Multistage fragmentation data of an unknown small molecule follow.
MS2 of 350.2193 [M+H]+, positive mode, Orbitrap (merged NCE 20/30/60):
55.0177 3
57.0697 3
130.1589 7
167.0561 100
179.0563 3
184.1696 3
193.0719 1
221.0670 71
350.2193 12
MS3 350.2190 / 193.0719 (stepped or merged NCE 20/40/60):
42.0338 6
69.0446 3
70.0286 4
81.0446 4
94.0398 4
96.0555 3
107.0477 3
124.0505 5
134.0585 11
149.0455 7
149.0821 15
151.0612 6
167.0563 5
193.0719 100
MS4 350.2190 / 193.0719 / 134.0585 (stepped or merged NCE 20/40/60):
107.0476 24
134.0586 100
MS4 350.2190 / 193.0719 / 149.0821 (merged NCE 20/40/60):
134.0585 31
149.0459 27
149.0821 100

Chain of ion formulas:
C17H28N5O3+, minus C9H19NO gives C8H9N4O2+, minus C2H3O2 gives C6H6N4+
C17H28N5O3+, minus C9H19NO gives C8H9N4O2+, minus CO2 gives C7H9N4+
Formula:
C17H27N5O3
Top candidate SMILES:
CC(C)CN(CC(C)C)C(=O)CCn1c(=O)c2[nH]cnc2n(C)c1=O
